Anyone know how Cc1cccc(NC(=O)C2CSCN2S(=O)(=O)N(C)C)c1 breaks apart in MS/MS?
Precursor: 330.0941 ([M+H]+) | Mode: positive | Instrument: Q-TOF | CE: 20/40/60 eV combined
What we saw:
[77.0392,6] = C6H5+;[79.0544,8] = C6H7+;[86.0062,11] = C3H4NS+;[88.0219,42] = C3H6NS+;[91.0549,28] = C7H7+;[104.0171,12] = C3H6NOS+;[106.0659,27] = C7H8N+;[108.0122,36] = C2H6NO2S+;[108.0815,4] = C7H10N+;[118.0662,17] = C8H8N+;[120.0815,36] = C8H10N+;[132.0817,5] = C9H10N+;[134.0608,11] = C8H8NO+;[162.0923,3] = C10H12NO+;[170.0277,10];[175.0877,7] = C10H11N2O+;[195.0262,19];[257.0419,12] = C10H13N2O2S2+;[285.0367,100] = C11H13N2O3S2+;[287.0326,12]
